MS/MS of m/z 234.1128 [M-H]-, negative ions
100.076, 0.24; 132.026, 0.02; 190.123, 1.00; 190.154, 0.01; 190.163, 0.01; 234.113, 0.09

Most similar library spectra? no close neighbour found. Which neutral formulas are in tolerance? C8H18ClN5O (+0.4 ppm), C7H18N5O2P (+1.1 ppm), C11H19F2NS (-2.3 ppm), C13H17NO3 (-3.3 ppm), C6H14FN7O2 (+3.3 ppm). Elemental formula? C13H17NO3. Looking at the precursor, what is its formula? C13H16NO3-. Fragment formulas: 190.123 C12H16NO-, 100.076 C5H10NO-. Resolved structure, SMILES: CC(C)(C)C(=O)NCc1ccc(C(=O)O)cc1. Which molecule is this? 4-[(2,2-DIMETHYLPROPANAMIDO)METHYL]BENZOIC ACID. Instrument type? Orbitrap ID-X. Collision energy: NCE 30.
